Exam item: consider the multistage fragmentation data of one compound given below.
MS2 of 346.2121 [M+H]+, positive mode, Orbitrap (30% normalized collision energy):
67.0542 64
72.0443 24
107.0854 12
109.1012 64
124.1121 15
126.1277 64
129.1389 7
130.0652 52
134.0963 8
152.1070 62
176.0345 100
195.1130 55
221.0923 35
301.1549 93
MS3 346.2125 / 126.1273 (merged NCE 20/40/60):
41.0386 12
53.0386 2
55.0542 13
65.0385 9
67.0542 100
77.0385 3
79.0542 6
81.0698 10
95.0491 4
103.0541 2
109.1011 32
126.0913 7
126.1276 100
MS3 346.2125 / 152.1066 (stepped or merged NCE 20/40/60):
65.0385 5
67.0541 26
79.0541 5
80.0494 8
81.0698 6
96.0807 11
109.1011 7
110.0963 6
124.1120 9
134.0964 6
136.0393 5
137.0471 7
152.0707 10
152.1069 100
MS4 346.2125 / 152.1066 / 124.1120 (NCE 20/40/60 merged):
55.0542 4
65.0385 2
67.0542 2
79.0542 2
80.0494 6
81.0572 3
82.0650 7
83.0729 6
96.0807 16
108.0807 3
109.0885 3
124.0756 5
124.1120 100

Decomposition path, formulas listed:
C19H28N3O3+, minus C11H12N2O3 gives C8H16N+
C19H28N3O3+, minus C10H14N2O2 gives C9H14NO+, minus CO gives C8H14N+
{"formula": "C19H27N3O3", "smiles": "C1CC(C2CCCN2C(=O)Nc2cc(C(=O)N(C)C)ccc2OC)C1"}
